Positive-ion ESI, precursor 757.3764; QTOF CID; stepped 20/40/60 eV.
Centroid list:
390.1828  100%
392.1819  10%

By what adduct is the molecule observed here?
[2M+Na]+
Formula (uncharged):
C18H29N3O3S
